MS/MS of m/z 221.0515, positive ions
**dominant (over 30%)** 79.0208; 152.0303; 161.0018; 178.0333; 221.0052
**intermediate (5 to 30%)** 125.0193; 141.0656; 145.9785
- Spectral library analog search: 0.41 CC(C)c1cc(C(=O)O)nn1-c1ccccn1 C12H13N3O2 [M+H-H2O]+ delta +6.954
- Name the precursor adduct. [M+H-H2O]+
- What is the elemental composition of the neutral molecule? C11H8F2N2O2
- Ion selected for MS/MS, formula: C11H7F2N2O+
- How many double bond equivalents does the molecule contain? 8
- What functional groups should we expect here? carboxylic acid; benzene ring; pyrazole; aryl fluoride
- Translate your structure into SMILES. Cc1cc(C(=O)O)nn1-c1ccc(F)cc1F
- Common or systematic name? 1-(2,4-difluorophenyl)-5-methyl-1H-pyrazole-3-carboxylic acid
- Instrument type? Orbitrap ID-X
- Energy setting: merged NCE 20/45/60
